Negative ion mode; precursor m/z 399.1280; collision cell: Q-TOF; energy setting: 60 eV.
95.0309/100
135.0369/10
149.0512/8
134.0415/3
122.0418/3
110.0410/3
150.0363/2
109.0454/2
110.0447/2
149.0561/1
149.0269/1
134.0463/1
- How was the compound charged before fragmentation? [M-H]-
- Give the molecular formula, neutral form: C20H18F2N4O3
- Putative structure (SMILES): Cc1ccc(C(=O)NCCNC(=O)c2nn(-c3ccc(F)cc3)cc2O)cc1F
